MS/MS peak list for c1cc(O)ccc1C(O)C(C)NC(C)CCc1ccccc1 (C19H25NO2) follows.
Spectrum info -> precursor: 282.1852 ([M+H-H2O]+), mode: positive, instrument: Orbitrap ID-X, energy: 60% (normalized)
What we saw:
	91.054/1.00
	105.069/0.49
	133.064/0.19
	150.091/0.07
	56.049/0.06
	79.054/0.06
	107.049/0.04
	135.067/0.04
	103.054/0.03
	95.049/0.03
	55.018/0.02
	65.038/0.02
